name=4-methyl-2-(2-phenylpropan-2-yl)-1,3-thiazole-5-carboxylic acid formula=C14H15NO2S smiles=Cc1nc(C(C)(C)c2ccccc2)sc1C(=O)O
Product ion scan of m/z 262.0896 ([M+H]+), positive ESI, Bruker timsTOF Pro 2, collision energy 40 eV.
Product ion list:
73.0111  4; 79.0549  3 C6H7+; 91.0547  100; 100.0223  19 C4H6NS+; 119.0865  43 C9H11+; 140.0540  17 C7H10NS+
144.0126  56 C5H6NO2S+; 170.0276  6 C7H8NO2S+; 184.0436  44 C8H10NO2S+; 231.0351  4 C12H9NO2S+; 246.0592  22 C13H12NO2S+; 247.0662  12 C13H13NO2S+
